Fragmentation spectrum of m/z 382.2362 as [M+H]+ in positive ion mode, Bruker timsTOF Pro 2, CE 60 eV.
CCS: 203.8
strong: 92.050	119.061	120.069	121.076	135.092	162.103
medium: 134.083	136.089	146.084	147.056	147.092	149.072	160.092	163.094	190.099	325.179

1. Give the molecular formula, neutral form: C20H27N7O
2. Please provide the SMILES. c1cc(C(=O)N2CCN(c3nccnc3C)CC2)cc(N2CCN(C)CC2)n1
